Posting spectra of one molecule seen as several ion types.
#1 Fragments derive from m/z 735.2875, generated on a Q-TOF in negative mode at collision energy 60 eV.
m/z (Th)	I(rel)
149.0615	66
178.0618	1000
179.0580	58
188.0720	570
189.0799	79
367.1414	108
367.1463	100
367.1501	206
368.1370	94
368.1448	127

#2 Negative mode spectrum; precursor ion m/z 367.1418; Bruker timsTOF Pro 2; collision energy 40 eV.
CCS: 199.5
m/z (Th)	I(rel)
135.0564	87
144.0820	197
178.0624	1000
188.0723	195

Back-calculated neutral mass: 368.1474 from 735.2875 as [2M-H]-, 368.1491 from 367.1418 as [M-H]-.
Question: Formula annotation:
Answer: C19H20N4O4
Question: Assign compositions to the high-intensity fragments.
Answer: from the [2M-H]- precursor, 367.1414 C19H19N4O4-; 189.0799 C9H9N4O-; 188.0720 C11H10NO2-; 178.0618 C8H8N3O2-
Question: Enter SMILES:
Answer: Cc1cc(C)cc(C(=O)NCC(=O)Nc2cc(C(N)=O)cc(C(N)=O)c2)c1
